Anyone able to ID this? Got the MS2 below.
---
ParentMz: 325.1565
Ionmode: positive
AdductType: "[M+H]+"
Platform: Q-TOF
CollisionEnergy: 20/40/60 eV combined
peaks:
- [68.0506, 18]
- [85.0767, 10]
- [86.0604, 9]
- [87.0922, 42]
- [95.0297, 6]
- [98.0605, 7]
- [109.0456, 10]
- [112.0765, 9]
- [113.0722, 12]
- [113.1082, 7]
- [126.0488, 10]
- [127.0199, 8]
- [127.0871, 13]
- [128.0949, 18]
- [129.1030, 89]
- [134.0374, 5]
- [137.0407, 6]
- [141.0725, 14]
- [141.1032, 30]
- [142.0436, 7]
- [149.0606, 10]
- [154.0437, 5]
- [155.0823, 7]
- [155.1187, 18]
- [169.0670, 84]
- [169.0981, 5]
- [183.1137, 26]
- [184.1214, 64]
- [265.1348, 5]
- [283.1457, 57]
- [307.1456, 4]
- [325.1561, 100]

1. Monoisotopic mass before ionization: 324.1485
2. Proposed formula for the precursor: C16H22FN2O4+
3. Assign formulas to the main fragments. 283.1457 C14H20FN2O3+; 184.1214 C9H16N2O2+; 169.0670 C9H10FO2+; 141.1032 C7H13N2O+; 129.1030 C6H13N2O+; 128.0949 C6H12N2O+; 87.0922 C4H11N2+; 68.0506 C4H6N+
4. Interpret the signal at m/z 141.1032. C7H13N2O+
5. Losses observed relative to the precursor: C2H2O (ketene) to 283.1457
6. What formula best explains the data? C16H21FN2O4
7. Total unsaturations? 7
8. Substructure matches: amide, methoxy, benzene ring, piperazine, aryl fluoride
9. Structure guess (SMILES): COc1ccc(OC(C)C(=O)N2CCN(C(C)=O)CC2)cc1F
